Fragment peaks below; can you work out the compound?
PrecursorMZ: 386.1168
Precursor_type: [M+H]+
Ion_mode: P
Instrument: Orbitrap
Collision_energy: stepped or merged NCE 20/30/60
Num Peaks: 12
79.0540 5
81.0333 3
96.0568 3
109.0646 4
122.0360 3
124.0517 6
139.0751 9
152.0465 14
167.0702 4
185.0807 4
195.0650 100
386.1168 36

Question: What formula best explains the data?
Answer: C19H19N3O4S
Question: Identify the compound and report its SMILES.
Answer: O(C)c1cc(C(=O)Nc2nnc(Cc3ccccc3)s2)cc(OC)c1OC
